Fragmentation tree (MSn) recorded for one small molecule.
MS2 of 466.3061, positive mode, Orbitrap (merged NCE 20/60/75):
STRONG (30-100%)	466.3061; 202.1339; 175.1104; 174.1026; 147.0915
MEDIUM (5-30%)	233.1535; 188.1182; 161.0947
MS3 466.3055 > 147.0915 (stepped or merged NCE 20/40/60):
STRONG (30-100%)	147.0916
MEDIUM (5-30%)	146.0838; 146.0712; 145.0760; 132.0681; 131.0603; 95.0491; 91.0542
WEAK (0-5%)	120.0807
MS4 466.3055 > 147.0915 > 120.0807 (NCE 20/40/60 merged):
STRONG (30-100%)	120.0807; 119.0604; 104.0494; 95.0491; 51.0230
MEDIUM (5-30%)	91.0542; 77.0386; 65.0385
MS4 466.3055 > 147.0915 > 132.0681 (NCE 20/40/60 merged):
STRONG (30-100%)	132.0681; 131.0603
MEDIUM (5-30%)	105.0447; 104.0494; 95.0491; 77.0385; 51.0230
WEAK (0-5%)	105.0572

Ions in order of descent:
C28H40N3O3+ -(C19H29NO3)-> C9H11N2+ -(CHN)-> C8H10N+
C28H40N3O3+ -(C19H29NO3)-> C9H11N2+ -(CH3)-> C8H8N2+
ADDUCT: [M+H]+
FORMULA: C28H39N3O3
CLASS: Organooxygen compounds / Carbonyl compounds
SMILES: Cc1cc2nc(NCCCO)n(CC(=O)c3cc(C(C)(C)C)c(O)c(C(C)(C)C)c3)c2cc1C
